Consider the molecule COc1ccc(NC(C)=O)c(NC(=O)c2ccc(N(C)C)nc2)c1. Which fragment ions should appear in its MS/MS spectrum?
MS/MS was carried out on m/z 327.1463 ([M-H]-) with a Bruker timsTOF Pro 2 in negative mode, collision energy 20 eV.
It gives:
252.0987	42
267.1251	67
270.1112	296
285.1357	944
312.1217	111
327.1459	999
Ion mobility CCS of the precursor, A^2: 186.5
